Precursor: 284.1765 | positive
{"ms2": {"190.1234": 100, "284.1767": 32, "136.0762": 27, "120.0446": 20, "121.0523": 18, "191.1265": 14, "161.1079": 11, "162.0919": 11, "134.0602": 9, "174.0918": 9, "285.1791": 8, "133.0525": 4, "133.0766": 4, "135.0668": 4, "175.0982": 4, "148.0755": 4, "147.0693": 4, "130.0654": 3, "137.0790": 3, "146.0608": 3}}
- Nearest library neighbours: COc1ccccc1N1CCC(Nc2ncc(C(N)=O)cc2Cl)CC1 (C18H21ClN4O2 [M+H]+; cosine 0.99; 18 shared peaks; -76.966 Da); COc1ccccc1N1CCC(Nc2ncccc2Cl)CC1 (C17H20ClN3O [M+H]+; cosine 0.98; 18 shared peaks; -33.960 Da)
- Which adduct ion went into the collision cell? [M+H]+
- Elemental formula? C17H21N3O
- Formula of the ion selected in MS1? C17H22N3O+
- MS2 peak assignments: 190.1234 C12H16NO+, 174.0918 C11H12NO+, 162.0919 C10H12NO+, 161.1079 C10H13N2+, 136.0762 C8H10NO+, 134.0602 C8H8NO+, 121.0523 C7H7NO+, 120.0446 C7H6NO+
- Which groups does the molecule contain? methoxy, aniline nitrogen, benzene ring, pyridine, piperidine
- Report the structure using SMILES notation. COc1ccccc1N1CCC(Nc2ccccn2)CC1
- MS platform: Bruker timsTOF Pro 2
- CE: stepped 20/40/60 eV
- CCS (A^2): 162.3
